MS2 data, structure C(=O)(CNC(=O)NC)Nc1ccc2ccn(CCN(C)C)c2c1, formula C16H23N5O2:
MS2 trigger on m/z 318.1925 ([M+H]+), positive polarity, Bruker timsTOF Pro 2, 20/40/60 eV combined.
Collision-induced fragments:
mz <- c(72.081, 77.039, 79.054, 84.056, 92.050, 115.052, 146.072, 147.079, 159.092, 162.103, 204.150, 261.172, 287.150, 298.166, 316.177, 318.192)
intensity <- c(663, 60, 57, 55, 361, 136, 63, 84, 206, 401, 552, 1000, 248, 227, 262, 240)
assignment <- c("C4H10N+", "C6H5+", NA, "C3H6N3+", NA, "C4H7N2O2+", NA, NA, "C10H11N2+", "C9H12N3+", "C12H18N3+", "C14H21N4O+", "C15H19N4O2+", NA, NA, "C16H24N5O2+")
Ion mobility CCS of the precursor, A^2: 173.7
